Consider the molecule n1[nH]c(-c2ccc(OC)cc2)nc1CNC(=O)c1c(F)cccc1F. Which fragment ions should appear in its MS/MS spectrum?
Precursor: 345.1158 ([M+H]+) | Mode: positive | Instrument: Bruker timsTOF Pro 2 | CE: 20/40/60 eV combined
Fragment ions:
113.0206[0.15]
119.0374[0.04]
134.0609[0.70]
141.0160[0.77]
158.0420[0.03]
188.0827[0.72]
345.1163[1.00]
